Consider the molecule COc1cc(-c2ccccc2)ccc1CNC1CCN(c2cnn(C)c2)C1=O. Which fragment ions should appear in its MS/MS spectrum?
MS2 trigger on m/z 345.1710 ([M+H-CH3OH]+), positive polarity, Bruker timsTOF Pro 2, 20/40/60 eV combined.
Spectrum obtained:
m/z         norm. int.  annotation
-----------------------------------
97.041      0.05        C4H5N2O+
124.051     0.27        C5H6N3O+
150.067     0.30        C7H8N3O+
178.098     0.80        C9H12N3O+
195.125     0.06        C9H15N4O+
234.130     0.09        C17H16N+
345.173     1.00        C21H21N4O+
Collision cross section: 177.2
